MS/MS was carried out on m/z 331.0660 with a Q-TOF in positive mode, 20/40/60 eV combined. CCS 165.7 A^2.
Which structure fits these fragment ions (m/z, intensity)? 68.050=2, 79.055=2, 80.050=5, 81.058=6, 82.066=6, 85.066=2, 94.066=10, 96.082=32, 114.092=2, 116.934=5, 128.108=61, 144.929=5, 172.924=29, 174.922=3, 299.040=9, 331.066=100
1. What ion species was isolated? [M+H]+
2. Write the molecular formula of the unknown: C13H19BrN2O3
3. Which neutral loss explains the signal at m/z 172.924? C8H18N2O
4. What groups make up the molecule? amide; methoxy; tertiary amine; pyrrolidine; furan; aryl bromide
5. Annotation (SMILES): COC1CC(CN(C)C(=O)c2coc(Br)c2)N(C)C1
